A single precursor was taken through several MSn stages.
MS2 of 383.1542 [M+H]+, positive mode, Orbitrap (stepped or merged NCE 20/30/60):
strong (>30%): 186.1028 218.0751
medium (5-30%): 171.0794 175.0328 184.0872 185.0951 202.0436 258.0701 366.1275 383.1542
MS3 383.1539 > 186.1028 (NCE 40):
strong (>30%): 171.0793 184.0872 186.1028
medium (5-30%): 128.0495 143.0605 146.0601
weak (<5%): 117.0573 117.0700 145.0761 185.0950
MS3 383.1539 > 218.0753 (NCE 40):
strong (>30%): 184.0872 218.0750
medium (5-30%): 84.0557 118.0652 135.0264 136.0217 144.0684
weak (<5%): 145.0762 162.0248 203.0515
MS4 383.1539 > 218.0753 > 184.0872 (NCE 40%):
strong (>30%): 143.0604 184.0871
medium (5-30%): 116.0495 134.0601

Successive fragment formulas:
C20H23N4O2S+ -(C9H11NO2S)-> C11H12N3+
C20H23N4O2S+ -(C9H11NO2)-> C11H12N3S+ -(H2S)-> C11H10N3+
formula: C20H22N4O2S
smiles: CCc1ccccc1-n1c(COc2ccccc2C)nnc1SCC(N)=O
name: A2ti-1
